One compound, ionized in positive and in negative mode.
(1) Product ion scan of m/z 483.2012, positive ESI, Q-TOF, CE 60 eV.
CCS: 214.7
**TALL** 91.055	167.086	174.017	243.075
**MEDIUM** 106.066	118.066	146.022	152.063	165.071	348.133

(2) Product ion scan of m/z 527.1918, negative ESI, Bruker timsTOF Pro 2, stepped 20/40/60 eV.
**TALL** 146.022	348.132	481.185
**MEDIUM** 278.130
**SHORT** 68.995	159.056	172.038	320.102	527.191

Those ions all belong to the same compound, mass 482.1939 from 483.2012 as [M+H]+, 482.1936 from 527.1918 as [M+HCOO]-.
{"formula": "C26H25F3N4O2", "fragments": "from the [M+HCOO]- precursor, 481.185 C26H24F3N4O2-; 320.102 C16H13F3N3O-; 278.130 C17H16N3O-; 146.022 C6H3F3N-; 68.995 CF3-", "smiles": "O=C(NCc1ccccc1)C(c1ccccc1)N1CCN(C(=O)c2cccnc2C(F)(F)F)CC1"}
